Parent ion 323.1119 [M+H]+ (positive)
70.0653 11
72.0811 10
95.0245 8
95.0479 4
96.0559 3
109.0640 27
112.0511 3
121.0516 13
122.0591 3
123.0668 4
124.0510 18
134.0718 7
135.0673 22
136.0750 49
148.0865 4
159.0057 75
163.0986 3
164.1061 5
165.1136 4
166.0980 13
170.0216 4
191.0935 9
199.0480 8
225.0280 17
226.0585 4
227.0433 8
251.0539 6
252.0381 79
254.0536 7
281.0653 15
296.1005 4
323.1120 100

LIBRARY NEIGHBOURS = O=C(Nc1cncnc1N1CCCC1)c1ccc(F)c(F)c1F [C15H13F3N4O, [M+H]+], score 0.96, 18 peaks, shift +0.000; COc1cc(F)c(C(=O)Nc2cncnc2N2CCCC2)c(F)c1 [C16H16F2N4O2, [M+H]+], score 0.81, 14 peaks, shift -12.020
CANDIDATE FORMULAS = C15H13F3N4O (+1.5 ppm), C15H16F2N4S (-5.4 ppm), C10H20F2O9 (-9.1 ppm), C13H23Cl2F3O (-9.9 ppm); 66 CHNOPSFCl formulas within 10 ppm
FORMULA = C15H13F3N4O
FRAGMENTS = 252.0381 C11H5F3N3O+; 159.0057 C7H2F3O+; 124.0510 C5H6N3O+
DIAGNOSTIC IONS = 70.0653 = pyrrolinium (proline/pyrrolidine immonium)
SMILES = O=C(Nc1cncnc1N1CCCC1)c1cc(F)c(F)cc1F
INSTRUMENT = Bruker timsTOF Pro 2
COLLISION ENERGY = 40 eV
CCS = 170.8
